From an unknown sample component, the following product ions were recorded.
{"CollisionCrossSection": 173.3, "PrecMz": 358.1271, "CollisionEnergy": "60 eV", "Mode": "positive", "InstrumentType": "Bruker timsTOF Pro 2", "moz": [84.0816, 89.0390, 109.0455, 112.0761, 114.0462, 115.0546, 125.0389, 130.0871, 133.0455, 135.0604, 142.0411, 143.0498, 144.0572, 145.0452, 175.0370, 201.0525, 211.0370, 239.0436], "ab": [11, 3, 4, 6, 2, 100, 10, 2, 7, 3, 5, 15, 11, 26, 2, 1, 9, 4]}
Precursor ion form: [M+H]+. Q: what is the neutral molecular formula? C17H18F3NO4. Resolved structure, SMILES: O=C(O)C1CCCN(C(=O)C2CC2c2ccccc2OC(F)(F)F)C1.
